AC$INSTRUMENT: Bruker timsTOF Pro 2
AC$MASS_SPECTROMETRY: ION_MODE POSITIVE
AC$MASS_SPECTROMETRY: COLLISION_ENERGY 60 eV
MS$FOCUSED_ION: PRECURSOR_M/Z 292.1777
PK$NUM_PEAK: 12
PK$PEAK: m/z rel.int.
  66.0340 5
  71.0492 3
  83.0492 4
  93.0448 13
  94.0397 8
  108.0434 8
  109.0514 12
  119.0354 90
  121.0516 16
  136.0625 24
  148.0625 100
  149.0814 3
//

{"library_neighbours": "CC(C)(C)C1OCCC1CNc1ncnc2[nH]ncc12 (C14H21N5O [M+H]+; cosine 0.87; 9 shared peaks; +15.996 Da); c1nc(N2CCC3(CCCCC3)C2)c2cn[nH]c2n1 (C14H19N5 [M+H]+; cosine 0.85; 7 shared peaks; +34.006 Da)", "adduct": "[M+H]+", "neutral_mass": "291.1695", "formula": "C14H21N5O2", "fragments": "148.0625 C6H6N5+; 136.0625 C5H6N5+; 119.0354 C5H3N4+", "smiles": "N(CC(C)(C)C1(O)CCOCC1)c1ncnc2[nH]ncc12"}
